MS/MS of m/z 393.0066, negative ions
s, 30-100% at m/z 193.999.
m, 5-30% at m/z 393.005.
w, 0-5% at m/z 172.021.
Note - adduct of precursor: [M-H]-
Deduce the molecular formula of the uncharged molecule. C15H8ClF5N2O3
Rings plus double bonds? 10
Assigned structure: FC1(F)Oc2ccc(NC(=O)Nc3ccc(Cl)c(C(F)(F)F)c3)cc2O1
MS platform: Orbitrap ID-X
Collision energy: NCE 15
